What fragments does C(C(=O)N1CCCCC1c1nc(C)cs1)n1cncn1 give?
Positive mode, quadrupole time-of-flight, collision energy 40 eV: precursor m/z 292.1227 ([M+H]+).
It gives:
70.0655;29,84.0810;45,96.0813;20,100.0218;34,110.0356;32,112.0220;59,114.0380;12,126.0377;11,137.0298;21,138.0376;34,139.0448;21,140.0170;41,150.0382;9,151.0458;18,164.0533;11,166.0692;100,181.0794;11,193.0797;24,195.0956;15,223.0908;32
Collision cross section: 161.1
